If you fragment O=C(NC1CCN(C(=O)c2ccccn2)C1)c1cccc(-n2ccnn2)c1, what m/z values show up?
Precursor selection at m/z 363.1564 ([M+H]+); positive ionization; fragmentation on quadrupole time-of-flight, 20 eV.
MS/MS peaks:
**Major [>30%]** 144.045 335.151 363.157
**Moderate [5-30%]** 175.088 193.098
**Minor [<5%]** 106.029 116.050 135.056 213.103
